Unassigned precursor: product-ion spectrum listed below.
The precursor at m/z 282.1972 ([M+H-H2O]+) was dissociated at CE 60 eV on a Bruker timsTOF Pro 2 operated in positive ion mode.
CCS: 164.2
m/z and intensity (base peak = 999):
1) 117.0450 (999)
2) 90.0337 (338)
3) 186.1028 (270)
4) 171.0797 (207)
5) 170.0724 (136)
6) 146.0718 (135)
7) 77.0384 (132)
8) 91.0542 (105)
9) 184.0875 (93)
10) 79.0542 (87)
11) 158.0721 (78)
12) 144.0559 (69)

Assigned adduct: [M+H-H2O]+. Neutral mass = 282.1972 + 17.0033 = 299.2005 Da.
Filtering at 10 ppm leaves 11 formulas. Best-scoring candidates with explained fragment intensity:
C15H26FN3O2 -1.4 ppm, 25%
C18H25N3O +2.4 ppm, 100%
C16H30NO2P -3.1 ppm, 42%
Preferred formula C18H25N3O -- +2.4 ppm, RDBE 8, strongest fragment support.
The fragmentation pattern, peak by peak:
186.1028 C11H12N3+, loss of C7H12
184.0875 C11H10N3+, loss of C7H14
171.0797 C10H9N3+, loss of C8H15
170.0724 C10H8N3+, loss of C8H16
146.0718 C8H8N3+, loss of C10H16
117.0450 C7H5N2+, loss of C11H19N
91.0542 C7H7+, loss of C11H17N3
90.0337 C6H4N+, loss of C12H20N2
77.0384 C6H5+, loss of C12H19N3
Suggested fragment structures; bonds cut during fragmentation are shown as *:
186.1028 *C1CCCN1c1ccc(C)c(C#N)n1
184.0875 *C1CCCN1c1ccc(C)c(C#N)n1
171.0797 *c1ccc(N2CCCC2*)nc1C#N
170.0724 *c1ccc(N2CCCC2*)nc1C#N
Our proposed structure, Cc1ccc(N2CCCC2C2CCCCC2(C)O)nc1C#N, matches the formula C18H25N3O.
Can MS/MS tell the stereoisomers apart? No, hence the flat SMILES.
